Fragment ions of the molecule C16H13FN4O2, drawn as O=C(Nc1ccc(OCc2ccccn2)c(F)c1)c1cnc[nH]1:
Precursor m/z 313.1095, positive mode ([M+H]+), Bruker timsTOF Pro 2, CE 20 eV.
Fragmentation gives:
moderate: 295.1027; 225.0658 [C13H9N2O2+]; 95.0243 [C4H3N2O+] | intense: 313.1096 [C16H14FN4O2+]; 293.1034 [C16H13N4O2+]; 219.0934 [C12H12FN2O+]; 199.0872; 93.0575
